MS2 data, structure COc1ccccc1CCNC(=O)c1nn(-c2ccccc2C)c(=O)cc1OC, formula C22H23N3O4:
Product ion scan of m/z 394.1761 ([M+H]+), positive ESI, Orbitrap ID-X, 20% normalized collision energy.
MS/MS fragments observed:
Intense (> 30 %): 394.176 135.080
Moderate (5–30 %): 243.076 261.086
Faint (≤ 5 %): 119.060 107.072
